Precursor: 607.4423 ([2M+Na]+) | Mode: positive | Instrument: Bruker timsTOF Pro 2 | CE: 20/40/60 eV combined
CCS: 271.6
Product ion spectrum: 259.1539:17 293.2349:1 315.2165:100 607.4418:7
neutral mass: 292.2263
formula: C16H28N4O
rdbe: 5
groups: amide
smiles: CC1(CNC(=O)c2ncn(C(C)(C)C)n2)CCCCCC1
